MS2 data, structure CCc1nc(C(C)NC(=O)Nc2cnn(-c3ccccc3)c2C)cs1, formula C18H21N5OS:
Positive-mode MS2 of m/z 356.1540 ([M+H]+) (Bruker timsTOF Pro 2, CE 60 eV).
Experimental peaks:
	85.0114 [44]
	118.0655 [6]
	125.0300 [40]
	130.0659 [8]
	140.0533 [100]
	145.0765 [4]
	157.0761 [5]
	200.0826 [4]
CCS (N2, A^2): 189.8
